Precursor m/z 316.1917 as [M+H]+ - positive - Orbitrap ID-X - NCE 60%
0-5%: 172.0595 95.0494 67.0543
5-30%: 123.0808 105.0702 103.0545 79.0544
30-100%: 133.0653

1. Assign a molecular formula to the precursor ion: C19H26NO3+
2. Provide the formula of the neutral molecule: C19H25NO3
3. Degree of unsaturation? 8
4. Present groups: ester, amide, benzene ring
5. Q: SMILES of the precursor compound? O(CC(=O)NCCC1=CCCCC1)C(=O)c1ccc(CC)cc1
